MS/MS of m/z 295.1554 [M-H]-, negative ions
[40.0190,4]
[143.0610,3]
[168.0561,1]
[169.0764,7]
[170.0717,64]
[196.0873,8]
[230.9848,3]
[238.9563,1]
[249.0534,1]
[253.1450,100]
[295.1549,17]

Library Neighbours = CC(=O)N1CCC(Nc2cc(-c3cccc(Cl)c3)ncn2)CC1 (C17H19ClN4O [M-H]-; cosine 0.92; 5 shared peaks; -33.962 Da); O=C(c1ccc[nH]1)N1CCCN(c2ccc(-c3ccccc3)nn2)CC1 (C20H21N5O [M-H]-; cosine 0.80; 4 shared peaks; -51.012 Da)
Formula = C17H20N4O
Precursor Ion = C17H19N4O-
Fragments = 253.1450 C15H17N4-; 196.0873 C12H10N3-; 170.0717 C10H8N3-; 169.0764 C11H9N2-; 40.0190 C2H2N-
Rdbe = 10
Groups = amide; benzene ring; piperidine; pyrimidine
Smiles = CC(=O)N1CCC(Nc2cc(-c3ccccc3)ncn2)CC1
Instrument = Orbitrap ID-X, MSn scans merged into one pseudo-MS2
Collision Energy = stepped or merged NCE 20/30/40/60
